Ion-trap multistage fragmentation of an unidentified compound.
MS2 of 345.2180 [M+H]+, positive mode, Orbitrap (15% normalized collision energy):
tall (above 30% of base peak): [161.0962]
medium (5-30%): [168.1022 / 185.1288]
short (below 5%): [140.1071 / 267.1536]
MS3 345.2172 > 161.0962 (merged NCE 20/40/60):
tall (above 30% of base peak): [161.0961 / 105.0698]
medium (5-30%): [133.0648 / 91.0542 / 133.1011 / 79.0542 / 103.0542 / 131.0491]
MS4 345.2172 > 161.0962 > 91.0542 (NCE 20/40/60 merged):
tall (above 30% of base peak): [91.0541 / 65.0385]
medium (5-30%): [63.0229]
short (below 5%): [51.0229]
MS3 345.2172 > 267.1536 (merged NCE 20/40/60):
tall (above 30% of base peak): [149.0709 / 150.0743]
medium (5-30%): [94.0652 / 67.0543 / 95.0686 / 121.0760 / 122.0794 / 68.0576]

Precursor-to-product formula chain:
C20H29N2O3+ -(C9H16N2O2)-> C11H13O+ -(C4H6O)-> C7H7+
1. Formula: C20H28N2O3
2. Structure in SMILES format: CCc1cccc2c1OCCC2NC(=O)C1(NC(C)=O)CCCCC1
3. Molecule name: 1-acetamido-N-(8-ethyl-3,4-dihydro-2H-1-benzopyran-4-yl)cyclohexane-1-carboxamide
